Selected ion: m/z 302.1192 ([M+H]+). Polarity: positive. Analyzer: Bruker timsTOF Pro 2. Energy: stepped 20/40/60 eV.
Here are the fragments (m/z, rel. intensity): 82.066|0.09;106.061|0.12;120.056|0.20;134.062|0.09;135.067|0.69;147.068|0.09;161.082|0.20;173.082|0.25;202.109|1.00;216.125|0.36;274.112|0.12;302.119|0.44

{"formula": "C13H15N7S", "smiles": "c1cnc2ccc(NC3CCN(Cc4csnn4)C3)nn12"}
